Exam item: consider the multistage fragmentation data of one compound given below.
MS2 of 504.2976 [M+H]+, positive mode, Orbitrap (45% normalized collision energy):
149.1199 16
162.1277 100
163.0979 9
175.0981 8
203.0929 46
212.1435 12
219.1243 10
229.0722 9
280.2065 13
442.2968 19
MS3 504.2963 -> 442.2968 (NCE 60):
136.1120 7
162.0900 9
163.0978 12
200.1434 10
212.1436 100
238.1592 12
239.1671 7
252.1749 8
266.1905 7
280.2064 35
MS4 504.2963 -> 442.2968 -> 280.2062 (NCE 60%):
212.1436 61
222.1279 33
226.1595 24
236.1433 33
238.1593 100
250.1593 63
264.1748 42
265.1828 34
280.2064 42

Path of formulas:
C29H38N5O3+ -(CH2O3)-> C28H36N5+ -(C8H10N4)-> C20H26N+
Based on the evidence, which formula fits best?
C29H37N5O3
Class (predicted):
Organoheterocyclic compounds > Triazolopyrimidines
Write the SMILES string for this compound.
CCc1cc(CCC2(C3CCCC3)CC(O)=C(Cc3nc4nc(C)cc(C)n4n3)C(=O)O2)cc(CC)n1
Proper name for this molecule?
Filibuvir
